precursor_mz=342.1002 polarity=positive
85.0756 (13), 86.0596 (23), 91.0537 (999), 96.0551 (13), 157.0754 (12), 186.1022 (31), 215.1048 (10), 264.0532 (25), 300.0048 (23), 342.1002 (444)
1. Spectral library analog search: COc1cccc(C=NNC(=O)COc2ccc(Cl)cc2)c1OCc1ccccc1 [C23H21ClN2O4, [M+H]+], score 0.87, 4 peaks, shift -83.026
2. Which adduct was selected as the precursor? [M+H]+
3. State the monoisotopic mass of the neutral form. 341.0931
4. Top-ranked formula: C18H16ClN3O2
5. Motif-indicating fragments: 91.0537 = benzyl/tropylium
6. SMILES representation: O=C(COc1ccccc1Cl)Nc1cnn(Cc2ccccc2)c1
7. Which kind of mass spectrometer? Orbitrap ID-X
8. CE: NCE 20
